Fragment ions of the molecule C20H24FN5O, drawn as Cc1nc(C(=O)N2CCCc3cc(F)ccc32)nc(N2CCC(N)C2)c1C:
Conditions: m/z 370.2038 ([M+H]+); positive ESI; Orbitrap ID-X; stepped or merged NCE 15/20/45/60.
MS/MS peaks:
70.0649:92 81.0445:77 106.0523:25 109.0758:65 121.0758:73 122.0710:59 136.0868:81 163.0977:999 174.1026:55 176.1057:23 191.1290:188 370.2033:625
